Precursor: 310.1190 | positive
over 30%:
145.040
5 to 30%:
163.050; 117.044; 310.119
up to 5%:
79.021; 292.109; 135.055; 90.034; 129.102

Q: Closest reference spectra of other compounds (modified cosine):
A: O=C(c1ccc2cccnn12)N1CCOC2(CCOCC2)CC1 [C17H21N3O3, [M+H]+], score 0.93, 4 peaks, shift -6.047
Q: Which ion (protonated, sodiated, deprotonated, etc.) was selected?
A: [M+H]+
Q: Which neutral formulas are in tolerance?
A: C17H15N3O3 (+1.2 ppm), C9H19N5O5S (+3.3 ppm), C13H19F3NO2P (+3.8 ppm); 20 CHNOPSFCl formulas within 5 ppm
Q: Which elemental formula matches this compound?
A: C17H15N3O3
Q: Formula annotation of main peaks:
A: 292.109 C17H14N3O2+; 145.040 C8H5N2O+; 117.044 C7H5N2+
Q: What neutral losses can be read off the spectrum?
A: H2O (water) to 292.109
Q: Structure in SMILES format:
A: c1ccccc1C(CNC(=O)c1cnn2ccccc12)C(=O)O
Q: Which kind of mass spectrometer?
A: Orbitrap ID-X
Q: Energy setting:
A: stepped or merged NCE 15/20/60
